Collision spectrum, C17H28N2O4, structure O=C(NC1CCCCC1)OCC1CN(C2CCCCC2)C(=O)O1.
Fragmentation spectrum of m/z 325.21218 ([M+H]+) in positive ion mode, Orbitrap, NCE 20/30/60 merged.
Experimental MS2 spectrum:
strong (>30%): 55.05392 56.04922 200.12795 243.13398
medium (5-30%): 62.02334 74.02323 81.06944 83.08516 100.03905 118.04954 138.12747 151.07506 161.05549 325.21097
weak (<5%): 57.03319 199.14386
